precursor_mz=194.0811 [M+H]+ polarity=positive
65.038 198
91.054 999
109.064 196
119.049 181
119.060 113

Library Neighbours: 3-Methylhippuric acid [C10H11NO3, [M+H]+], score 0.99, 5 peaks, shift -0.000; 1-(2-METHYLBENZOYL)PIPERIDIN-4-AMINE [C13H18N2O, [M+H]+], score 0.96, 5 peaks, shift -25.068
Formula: C10H11NO3
Neutral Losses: C2H5NO2 (glycine) to 119.049
Name: 4-Methylhippuric acid
Smiles: Cc1ccc(C(=O)NCC(=O)O)cc1
Instrument: Orbitrap ID-X
Collision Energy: 60% (normalized)
